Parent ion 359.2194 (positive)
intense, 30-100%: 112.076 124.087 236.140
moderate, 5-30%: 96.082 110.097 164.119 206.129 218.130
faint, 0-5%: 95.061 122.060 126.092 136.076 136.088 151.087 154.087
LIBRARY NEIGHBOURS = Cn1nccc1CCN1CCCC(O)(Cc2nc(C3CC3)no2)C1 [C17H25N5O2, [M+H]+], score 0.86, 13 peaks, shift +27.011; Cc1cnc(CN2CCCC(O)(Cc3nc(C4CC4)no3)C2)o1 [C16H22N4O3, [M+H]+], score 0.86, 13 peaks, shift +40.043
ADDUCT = [M+H]+
CANDIDATE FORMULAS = C18H26N6O2 (+1.1 ppm), C17H30N2O6 (+4.8 ppm), C16H25F3N6 (+7.9 ppm), C15H30N6O2S (-8.3 ppm); 41 CHNOPSFCl formulas within 10 ppm
FORMULA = C18H26N6O2
FRAGMENTS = 236.140 C12H18N3O2+, 218.130 C12H16N3O+, 206.129 C11H16N3O+, 124.087 C6H10N3+, 112.076 C6H10NO+
GROUPS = alcohol, tertiary amine, piperidine
SMILES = OC1(Cc2nc(C3CC3)no2)CCCN(Cc2nnc3n2CCCC3)C1
INSTRUMENT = Bruker timsTOF Pro 2
COLLISION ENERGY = 40 eV
CCS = 185.8
